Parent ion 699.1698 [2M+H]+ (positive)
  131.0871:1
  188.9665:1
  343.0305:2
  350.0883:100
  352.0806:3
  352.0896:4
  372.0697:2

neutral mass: 349.0806
formula: C17H19NO3S2
fragments: 350.0883 C17H20NO3S2+
smiles: CS(=O)(=O)c1ccc(C(=O)NCCC2CCc3ccccc32)s1
instrument: Bruker timsTOF Pro 2
collision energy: 40 eV
ccs: 240.1
